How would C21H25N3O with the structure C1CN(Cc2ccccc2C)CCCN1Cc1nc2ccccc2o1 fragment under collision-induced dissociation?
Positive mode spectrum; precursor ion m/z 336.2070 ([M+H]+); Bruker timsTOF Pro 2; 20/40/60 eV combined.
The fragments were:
+++ [over 30%]: 105.070 [C8H9+] / 217.170 [C14H21N2+] / 336.208 [C21H26N3O+]
++ [5 to 30%]: 77.039 [C6H5+] / 79.055 [C6H7+] / 103.055 [C8H7+]
+ [up to 5%]: 84.082 [C5H10N+] / 98.084 [C5H10N2+] / 111.092 [C6H11N2+] / 113.108 [C6H13N2+] / 148.112 [C10H14N+] / 160.112 [C11H14N+] / 174.127 [C12H16N+]
CCS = 179.8
